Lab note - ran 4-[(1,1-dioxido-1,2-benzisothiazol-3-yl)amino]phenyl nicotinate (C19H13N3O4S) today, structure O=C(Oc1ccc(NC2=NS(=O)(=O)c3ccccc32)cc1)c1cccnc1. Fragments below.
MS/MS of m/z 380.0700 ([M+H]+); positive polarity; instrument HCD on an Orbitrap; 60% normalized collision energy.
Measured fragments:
peaks = {51.0231: 5, 78.0340: (65, "C5H4N+"), 79.0418: (6, "C5H5N+"), 96.0446: (10, "C5H6NO+"), 106.0290: (100, "C6H4NO+")}
